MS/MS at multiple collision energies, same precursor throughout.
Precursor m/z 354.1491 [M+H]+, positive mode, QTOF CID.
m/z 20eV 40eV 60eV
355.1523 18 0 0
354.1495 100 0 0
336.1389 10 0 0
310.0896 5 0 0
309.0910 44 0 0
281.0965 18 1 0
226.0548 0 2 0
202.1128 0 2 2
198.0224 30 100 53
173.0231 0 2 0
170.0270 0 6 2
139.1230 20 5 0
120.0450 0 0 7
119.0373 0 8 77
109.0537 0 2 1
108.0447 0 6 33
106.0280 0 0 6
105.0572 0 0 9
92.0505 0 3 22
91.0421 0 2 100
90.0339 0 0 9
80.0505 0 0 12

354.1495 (C16H24N3O4S+) rules the low-energy spectrum, and 91.0421 (C6H5N+) rules the high-energy one.
fragments	309.0910 C14H17N2O4S+; 281.0965 C13H17N2O3S+; 198.0224 C8H8NO3S+; 139.1230 C8H15N2+; 119.0373 C7H5NO+; 108.0447 C6H6NO+; 92.0505 C6H6N+; 91.0421 C6H5N+
formula	C16H23N3O4S
smiles	CCNC(=O)C1CCCN(C(=O)c2cccc(NS(C)(=O)=O)c2)C1
